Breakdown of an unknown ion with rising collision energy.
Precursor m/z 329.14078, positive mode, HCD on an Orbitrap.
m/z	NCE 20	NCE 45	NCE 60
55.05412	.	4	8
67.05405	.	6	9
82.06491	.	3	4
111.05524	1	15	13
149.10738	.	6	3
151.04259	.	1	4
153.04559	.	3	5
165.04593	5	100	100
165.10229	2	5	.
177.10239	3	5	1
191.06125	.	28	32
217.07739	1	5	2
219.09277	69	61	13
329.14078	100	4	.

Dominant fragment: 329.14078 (C17H18FN4O2+) at low energy, 165.04593 (C8H6FN2O+) at high energy.
Precursor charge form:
[M+H]+
Which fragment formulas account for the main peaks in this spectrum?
219.09277 C12H12FN2O+, 191.06125 C10H8FN2O+, 165.04593 C8H6FN2O+, 111.05524 C5H7N2O+
Give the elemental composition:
C17H17FN4O2
Structure, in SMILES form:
Cc1ccc(OCC2CCN(c3nc4ccc(F)cc4o3)C2)nn1
